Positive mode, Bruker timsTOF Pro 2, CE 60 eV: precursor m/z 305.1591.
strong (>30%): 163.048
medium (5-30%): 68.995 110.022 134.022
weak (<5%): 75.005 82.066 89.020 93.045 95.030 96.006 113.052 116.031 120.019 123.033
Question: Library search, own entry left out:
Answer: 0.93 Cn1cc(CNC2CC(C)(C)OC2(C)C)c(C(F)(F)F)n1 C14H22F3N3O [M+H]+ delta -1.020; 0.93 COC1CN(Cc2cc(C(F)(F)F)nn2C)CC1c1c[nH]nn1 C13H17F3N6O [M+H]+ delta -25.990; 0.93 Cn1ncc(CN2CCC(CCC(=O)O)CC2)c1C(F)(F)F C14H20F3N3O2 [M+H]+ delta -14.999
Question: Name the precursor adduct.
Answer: [M+H]+
Question: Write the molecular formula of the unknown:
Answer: C13H19F3N4O
Question: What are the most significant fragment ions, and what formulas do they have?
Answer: 163.048 C6H6F3N2+; 134.022 C5H3F3N+; 116.031 C5H4F2N+; 68.995 CF3+
Question: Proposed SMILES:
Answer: C1CNC(=O)C(CC)N(Cc2cc(C(F)(F)F)nn2C)C1
